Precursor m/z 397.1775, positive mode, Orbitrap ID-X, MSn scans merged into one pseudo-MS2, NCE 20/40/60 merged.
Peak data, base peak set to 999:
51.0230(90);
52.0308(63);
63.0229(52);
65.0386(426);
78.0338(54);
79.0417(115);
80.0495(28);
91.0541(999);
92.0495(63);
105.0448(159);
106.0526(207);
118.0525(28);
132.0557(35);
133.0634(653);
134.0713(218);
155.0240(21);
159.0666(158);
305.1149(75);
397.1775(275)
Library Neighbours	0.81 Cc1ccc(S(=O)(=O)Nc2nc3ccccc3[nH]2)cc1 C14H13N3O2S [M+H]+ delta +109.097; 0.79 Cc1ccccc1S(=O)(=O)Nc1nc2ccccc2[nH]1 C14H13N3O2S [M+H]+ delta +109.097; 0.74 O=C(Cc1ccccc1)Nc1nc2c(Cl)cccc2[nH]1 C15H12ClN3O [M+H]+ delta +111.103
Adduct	[M+H]+
Neutral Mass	396.1699
Formula	C23H20N6O
Precursor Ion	C23H21N6O+
Neutral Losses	C7H8 (toluene) to 305.1149
Groups	methoxy; benzene ring; imidazole; pyrimidine
Smiles	n1(-c2nc(NCc3ccccc3)c3cccc(OC)c3n2)c(N)nc2ccccc21
